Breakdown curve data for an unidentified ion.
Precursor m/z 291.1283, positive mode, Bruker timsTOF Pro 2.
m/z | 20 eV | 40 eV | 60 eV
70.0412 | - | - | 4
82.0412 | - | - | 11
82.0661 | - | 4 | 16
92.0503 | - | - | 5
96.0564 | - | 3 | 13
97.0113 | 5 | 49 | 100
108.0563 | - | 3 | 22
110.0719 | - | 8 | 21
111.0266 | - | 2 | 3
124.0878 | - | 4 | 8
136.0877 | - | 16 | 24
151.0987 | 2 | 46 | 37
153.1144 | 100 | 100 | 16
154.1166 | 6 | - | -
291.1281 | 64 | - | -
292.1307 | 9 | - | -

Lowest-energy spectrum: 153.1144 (C7H13N4+) on top. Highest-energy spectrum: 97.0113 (C5H5S+) on top.
adduct	[M+H]+
fragments	153.1144 C7H13N4+, 151.0987 C7H11N4+, 136.0877 C7H10N3+, 110.0719 C5H8N3+, 108.0563 C5H6N3+, 97.0113 C5H5S+, 96.0564 C4H6N3+, 82.0661 C5H8N+
formula	C14H18N4OS
smiles	O=C(CCc1cccs1)N1CCC(c2nnc[nH]2)CC1
